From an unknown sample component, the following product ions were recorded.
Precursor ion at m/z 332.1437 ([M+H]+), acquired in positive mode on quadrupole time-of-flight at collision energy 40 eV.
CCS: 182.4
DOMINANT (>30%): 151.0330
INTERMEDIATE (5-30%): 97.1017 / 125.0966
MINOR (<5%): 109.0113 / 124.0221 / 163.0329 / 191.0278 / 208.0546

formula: C17H21N3O2S
groups: amide, benzene ring, thiazole
smiles: c1cccc2sc(NC(=O)CNC(=O)CC3CCCCC3)nc12
